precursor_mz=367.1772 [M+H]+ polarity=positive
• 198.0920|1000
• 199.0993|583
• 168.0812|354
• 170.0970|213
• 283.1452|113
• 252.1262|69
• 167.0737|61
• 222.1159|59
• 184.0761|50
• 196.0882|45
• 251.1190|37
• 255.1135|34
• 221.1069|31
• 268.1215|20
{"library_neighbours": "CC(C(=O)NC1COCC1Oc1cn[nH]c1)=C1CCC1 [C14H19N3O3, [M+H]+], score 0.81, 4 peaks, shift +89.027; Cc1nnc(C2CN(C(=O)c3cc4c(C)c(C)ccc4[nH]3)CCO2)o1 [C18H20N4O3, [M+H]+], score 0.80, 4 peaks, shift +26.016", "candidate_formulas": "C20H22N4O3 (+2.0 ppm), C18H27N2O4P (-2.5 ppm), C19H27ClN2O3 (-3.0 ppm), C17H23F5N2O (-8.6 ppm), C20H27FO3S (+9.4 ppm); 66 CHNOPSFCl formulas within 10 ppm", "formula": "C20H22N4O3", "precursor_ion": "C20H23N4O3+", "fragments": "198.0920 C13H12NO+; 170.0970 C12H12N+; 168.0812 C12H10N+", "name": "4-{[2-methoxy-5-(pyridin-4-yl)phenyl]methyl}-3-(3-methyl-1,2,4-oxadiazol-5-yl)morpholine", "smiles": "c1cnccc1-c1ccc(OC)c(CN2CCOCC2c2nc(C)no2)c1", "instrument": "Bruker timsTOF Pro 2", "collision_energy": "40 eV", "ccs": "189.1"}
